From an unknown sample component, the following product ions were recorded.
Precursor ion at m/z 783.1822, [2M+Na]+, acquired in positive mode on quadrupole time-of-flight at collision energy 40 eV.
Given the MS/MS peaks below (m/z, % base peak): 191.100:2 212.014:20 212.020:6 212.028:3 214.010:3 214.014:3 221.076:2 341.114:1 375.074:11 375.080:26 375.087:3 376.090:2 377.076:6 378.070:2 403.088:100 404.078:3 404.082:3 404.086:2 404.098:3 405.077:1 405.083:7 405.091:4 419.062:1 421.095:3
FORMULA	C16H20N4O3S2
SMILES	Cc1nnsc1C(=O)Nc1ccc(S(=O)(=O)N2CCC(C)CC2)cc1
NAME	4-methyl-N-{4-[(4-methylpiperidin-1-yl)sulfonyl]phenyl}-1,2,3-thiadiazole-5-carboxamide
